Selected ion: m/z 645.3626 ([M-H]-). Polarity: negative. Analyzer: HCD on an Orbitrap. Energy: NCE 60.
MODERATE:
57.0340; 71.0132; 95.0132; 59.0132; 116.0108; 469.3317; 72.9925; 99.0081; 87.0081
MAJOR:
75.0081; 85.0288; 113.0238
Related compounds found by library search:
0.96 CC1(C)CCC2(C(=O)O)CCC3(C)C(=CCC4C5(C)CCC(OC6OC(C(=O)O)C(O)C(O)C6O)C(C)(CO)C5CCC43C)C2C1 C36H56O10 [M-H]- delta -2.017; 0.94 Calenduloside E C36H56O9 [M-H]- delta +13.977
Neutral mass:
646.3717
Formula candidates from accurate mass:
C29H50F3N8O3P (+0.5 ppm), C30H63O8PS2 (-0.5 ppm), C36H54O10 (-2.8 ppm); 211 CHNOPSFCl formulas within 5 ppm
MolecularFormula:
C36H54O10
NPClassifier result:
Terpenoids / Triterpenoids / Oleanane triterpenoids
Name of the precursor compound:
Monoglucuronylglycyrrhetinic acid
Structure, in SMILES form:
CC1(C(=O)O)CCC2(C)CCC3(C)C(=CC(=O)C4C5(C)CCC(OC6OC(C(=O)O)C(O)C(O)C6O)C(C)(C)C5CCC43C)C2C1
